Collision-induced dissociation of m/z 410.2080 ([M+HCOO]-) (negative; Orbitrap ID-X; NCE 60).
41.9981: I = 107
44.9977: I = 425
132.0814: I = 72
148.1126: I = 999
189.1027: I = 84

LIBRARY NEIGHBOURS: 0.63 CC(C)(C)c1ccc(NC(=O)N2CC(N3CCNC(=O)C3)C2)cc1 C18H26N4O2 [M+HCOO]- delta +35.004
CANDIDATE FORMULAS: C22H27N3O2 (-1.5 ppm), C15H27N9S (-3.3 ppm), C16H33Cl2N5 (-4.1 ppm); 17 CHNOPSFCl formulas within 5 ppm
FORMULA: C22H27N3O2
GROUPS: lactam, urea, benzene ring
SMILES: CC(C)(C)c1ccc(NC(=O)NCC2CC(=O)N(c3ccccc3)C2)cc1
